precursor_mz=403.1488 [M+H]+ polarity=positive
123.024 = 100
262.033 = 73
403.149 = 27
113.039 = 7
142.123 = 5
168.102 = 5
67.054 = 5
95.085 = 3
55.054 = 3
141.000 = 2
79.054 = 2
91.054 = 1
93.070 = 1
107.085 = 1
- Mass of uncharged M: 402.1413
- Formula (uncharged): C21H23FN2O3S
- Identity: 3-fluoro-N-{4-methyl-5-[3-(oxan-4-yl)azetidine-1-carbonyl]thiophen-2-yl}benzamide
- Structure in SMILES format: Cc1cc(NC(=O)c2cccc(F)c2)sc1C(=O)N1CC(C2CCOCC2)C1
- Instrument: Orbitrap ID-X
- Collision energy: merged NCE 20/30/60
